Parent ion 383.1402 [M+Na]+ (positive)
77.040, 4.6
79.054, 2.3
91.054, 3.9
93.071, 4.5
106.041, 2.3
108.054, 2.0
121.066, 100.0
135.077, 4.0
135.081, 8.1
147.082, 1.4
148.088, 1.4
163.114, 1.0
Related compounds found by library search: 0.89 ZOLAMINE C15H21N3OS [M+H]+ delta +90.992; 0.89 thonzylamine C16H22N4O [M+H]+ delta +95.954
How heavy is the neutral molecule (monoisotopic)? 360.1508
Give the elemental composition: C19H24N2O3S
Peak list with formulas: 121.066 C8H9O+; 93.071 C7H9+; 91.054 C7H7+; 77.040 C6H5+
What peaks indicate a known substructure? 91.054 = benzyl/tropylium, 77.040 = phenyl
Structure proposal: COc1ccc(C(NC(=O)CCNC(=O)c2ccsc2)C(C)C)cc1
Instrument: Bruker timsTOF Pro 2
Which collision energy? 60 eV
Collision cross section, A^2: 185.8
